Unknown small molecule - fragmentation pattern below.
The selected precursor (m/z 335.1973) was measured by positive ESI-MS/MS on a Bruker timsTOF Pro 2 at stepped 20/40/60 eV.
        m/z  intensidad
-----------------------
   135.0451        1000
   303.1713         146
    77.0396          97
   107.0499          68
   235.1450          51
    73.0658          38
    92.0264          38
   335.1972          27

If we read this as [M+H]+, the neutral should be 335.1973 - 1.0073 = 334.1900 Da.
10 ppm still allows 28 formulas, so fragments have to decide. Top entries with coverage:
C18H26N2O4 +2.3 ppm, 100%
C16H23FN6O -5.1 ppm, 90%
C18H27ClN4 -7.2 ppm, 84%
C23H26O2 -9.7 ppm, 86%
Top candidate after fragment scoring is C18H26N2O4 at +2.3 ppm with RDBE 7.
Top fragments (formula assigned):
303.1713 C17H23N2O3+, loss of methanol (CH4O)
235.1450 C13H19N2O2+, loss of C5H8O2
135.0451 C8H7O2+, loss of C10H20N2O2; methylenedioxybenzyl or methoxybenzoyl
107.0499 C7H7O+, loss of C11H20N2O3
77.0396 C6H5+, loss of C12H22N2O4; phenyl
Structural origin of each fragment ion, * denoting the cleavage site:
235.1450 *N1CCCN(C(=O)c2ccc(OC)cc2)CC1
135.0451 *C(=O)c1ccc(OC)cc1
107.0499 *c1ccc(OC)cc1
77.0396 *c1ccc(*)cc1
Pretty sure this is O(C)C(C)(C)C(=O)N1CCCN(C(=O)c2ccc(OC)cc2)CC1 - formula checks out as C18H26N2O4.
